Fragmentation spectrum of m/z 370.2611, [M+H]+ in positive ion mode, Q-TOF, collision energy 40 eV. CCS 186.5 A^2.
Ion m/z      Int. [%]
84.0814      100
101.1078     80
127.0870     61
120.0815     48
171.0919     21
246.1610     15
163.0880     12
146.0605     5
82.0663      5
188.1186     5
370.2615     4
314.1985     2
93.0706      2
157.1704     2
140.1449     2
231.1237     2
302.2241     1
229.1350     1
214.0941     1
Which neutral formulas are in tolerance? C19H36N3O2P (-1.9 ppm), C21H31N5O (+2.6 ppm), C20H35NO5 (+6.2 ppm); 19 CHNOPSFCl formulas within 10 ppm
Provide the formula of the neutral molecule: C21H31N5O
Label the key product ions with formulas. 127.0870 C6H11N2O+; 101.1078 C5H13N2+; 84.0814 C5H10N+
How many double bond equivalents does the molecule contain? 9
What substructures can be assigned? tertiary amine, urea, benzene ring, piperidine, pyrazole
Name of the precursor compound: 3-(1-tert-butylpiperidin-4-yl)-1-({4-[(1H-pyrazol-1-yl)methyl]phenyl}methyl)urea
Predicted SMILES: CC(C)(C)N1CCC(NC(=O)NCc2ccc(Cn3cccn3)cc2)CC1
